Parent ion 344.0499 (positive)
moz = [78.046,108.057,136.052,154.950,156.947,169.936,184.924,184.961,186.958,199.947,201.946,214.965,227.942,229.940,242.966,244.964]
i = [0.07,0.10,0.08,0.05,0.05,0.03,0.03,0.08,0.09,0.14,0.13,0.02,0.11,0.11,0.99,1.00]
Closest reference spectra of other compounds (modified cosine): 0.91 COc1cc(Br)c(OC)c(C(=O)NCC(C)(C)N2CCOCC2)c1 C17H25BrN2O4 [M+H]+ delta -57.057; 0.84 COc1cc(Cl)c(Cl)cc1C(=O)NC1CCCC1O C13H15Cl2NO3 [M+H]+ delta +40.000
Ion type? [M+H]+
Which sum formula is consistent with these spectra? C14H18BrNO4
Formula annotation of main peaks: 242.966 C9H8BrO3+; 199.947 C7H5BrO2+; 108.057 C7H8O+
Product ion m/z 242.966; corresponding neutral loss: C5H11NO
State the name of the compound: 3-bromo-2,5-dimethoxy-N-[(oxolan-2-yl)methyl]benzamide
Translate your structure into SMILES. COc1cc(Br)c(OC)c(C(=O)NCC2CCCO2)c1
Instrument: Bruker timsTOF Pro 2
Energy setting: 40 eV
CCS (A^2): 171.5
